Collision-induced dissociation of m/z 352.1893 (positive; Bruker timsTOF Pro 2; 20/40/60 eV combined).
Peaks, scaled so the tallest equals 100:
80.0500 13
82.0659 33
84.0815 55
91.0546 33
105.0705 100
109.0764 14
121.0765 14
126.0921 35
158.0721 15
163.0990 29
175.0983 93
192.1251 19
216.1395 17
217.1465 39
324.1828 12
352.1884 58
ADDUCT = [M+H]+
NEUTRAL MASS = 351.1808
PRECURSOR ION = C18H22N7O+
FRAGMENTS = 126.0921 C7H12NO+, 105.0705 C8H9+, 84.0815 C5H10N+
DIAGNOSTIC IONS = 91.0546 = benzyl/tropylium; 84.0815 = tetrahydropyridinium (piperidine type)
FORMULA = C18H21N7O
RDBE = 12
GROUPS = amide, aniline nitrogen, benzene ring, piperidine
SMILES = O=C(CCc1ccccc1)N1CCC(Nc2ccc3nnnn3n2)CC1
